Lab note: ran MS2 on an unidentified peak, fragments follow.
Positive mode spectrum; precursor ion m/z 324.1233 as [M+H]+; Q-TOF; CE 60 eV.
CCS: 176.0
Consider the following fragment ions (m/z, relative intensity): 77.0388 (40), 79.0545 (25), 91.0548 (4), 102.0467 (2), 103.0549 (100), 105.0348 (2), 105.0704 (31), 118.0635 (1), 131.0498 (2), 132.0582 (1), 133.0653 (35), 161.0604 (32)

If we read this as [M+H]+, the neutral should be 324.1233 - 1.0073 = 323.1160 Da.
How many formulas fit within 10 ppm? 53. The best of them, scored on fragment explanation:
C19H17NO4 +0.8 ppm, 99%
C12H17N7O2S -1.3 ppm, 99%
C16H18FNO5 -2.7 ppm, 99%
C14H18ClN5O2 +3.5 ppm, 100%
C13H18N5O3P +4.0 ppm, 99%
Parsimony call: C19H17NO4 (+0.8 ppm, RDBE 12) beats C14H18ClN5O2, which covers the fragments equally but needs more heteroatom kinds.
The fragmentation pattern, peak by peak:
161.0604 C10H9O2+, loss of C9H9NO2
133.0653 C9H9O+, loss of C10H9NO3
105.0704 C8H9+, loss of C11H9NO4
103.0549 C8H7+, loss of C11H11NO4
91.0548 C7H7+, loss of C12H11NO4; benzyl/tropylium
79.0545 C6H7+, loss of C13H11NO4
77.0388 C6H5+, loss of C13H13NO4; phenyl
Give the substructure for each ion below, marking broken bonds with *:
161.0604 *C(=O)c1ccc2c(c1)CCOC2
133.0653 *c1ccc2c(c1)CCOC2
79.0545 *c1ccccc1*
77.0388 *c1ccccc1*
Structure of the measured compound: 1-(3,4-dihydro-1H-2-benzopyran-6-carbonyl)-2,3-dihydro-1H-indole-3-carboxylic acid, C19H17NO4, O=C(O)C1CN(C(=O)c2ccc3c(c2)CCOC3)c2ccccc21.
